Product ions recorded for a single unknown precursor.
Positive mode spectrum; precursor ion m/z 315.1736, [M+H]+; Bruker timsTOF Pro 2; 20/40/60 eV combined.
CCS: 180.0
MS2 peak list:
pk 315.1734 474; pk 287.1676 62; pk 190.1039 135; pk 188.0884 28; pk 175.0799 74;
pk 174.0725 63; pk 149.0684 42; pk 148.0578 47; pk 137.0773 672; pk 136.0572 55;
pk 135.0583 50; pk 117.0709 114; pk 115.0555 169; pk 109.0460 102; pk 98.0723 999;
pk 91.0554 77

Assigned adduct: [M+H]+. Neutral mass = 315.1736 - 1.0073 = 314.1663 Da.
Against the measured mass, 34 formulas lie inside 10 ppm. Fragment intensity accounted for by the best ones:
C13H20F2N6O -1.1 ppm, 93%
C16H19FN6 +2.5 ppm, 97%
C15H23FN2O4 +6.8 ppm, 81%
C13H23FN6S -8.2 ppm, 94%
Tied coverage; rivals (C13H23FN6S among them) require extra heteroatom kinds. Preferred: C16H19FN6, +2.5 ppm, RDBE 10.
Candidate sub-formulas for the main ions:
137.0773 C9H10F+, loss of C7H10N6
117.0709 C9H9+, loss of C7H11FN6
115.0555 C9H7+, loss of C7H13FN6
109.0460 C7H6F+, loss of C9H14N6; fluorobenzyl
98.0723 C4H8N3+, loss of C12H12FN3
91.0554 C7H7+, loss of C9H13FN6; benzyl/tropylium
Our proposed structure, Cc1nc(C)n(Cc2cn(C(C)c3ccc(F)cc3C)nn2)n1, matches the formula C16H19FN6.
